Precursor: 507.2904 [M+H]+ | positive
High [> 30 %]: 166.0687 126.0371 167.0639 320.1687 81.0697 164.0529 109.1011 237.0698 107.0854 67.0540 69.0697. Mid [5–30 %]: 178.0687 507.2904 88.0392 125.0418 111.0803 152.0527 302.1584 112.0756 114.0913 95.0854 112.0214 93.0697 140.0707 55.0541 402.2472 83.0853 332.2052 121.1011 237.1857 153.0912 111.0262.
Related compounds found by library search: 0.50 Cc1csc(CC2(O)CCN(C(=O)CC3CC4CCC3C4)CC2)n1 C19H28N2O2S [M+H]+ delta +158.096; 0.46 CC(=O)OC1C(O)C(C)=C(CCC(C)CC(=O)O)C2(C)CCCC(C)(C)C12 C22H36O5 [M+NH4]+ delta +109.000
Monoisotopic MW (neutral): 506.2814
Formula: C27H42N2O5S
Best-matching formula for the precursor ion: C27H43N2O5S+
What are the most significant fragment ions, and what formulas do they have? 126.0371 C6H8NS+
Equivalents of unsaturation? 8
Into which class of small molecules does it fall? Phenylpropanoids and polyketides > Macrolides and analogues > Epothilones and analogues
Predicted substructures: lactam, ketone, alcohol, thiazole, epoxide
What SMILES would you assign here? CC(=Cc1csc(C)n1)C1CC2OC2(C)CCCC(C)C(O)C(C)C(=O)C(C)(C)C(O)CC(=O)N1
Which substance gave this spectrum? Ixabepilone
MS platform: Orbitrap ID-X
Which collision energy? stepped or merged NCE 20/30/60
